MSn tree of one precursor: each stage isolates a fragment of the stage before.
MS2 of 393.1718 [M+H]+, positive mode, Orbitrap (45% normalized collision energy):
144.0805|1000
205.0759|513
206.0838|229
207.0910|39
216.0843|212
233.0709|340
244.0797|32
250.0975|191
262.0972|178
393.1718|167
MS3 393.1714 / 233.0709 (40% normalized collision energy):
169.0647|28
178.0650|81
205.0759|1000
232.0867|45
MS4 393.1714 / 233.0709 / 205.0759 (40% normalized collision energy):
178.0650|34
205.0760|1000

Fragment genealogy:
C25H21N4O+, minus C10H12N2 gives C15H9N2O+, minus CO gives C14H9N2+
1. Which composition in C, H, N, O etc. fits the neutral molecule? C25H20N4O
2. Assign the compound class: Organoheterocyclic compounds > Quinolines and derivatives > Quinoline carboxamides
3. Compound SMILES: O=C(NCCc1c[nH]c2ccccc12)c1cc(-c2ccncc2)nc2ccccc12
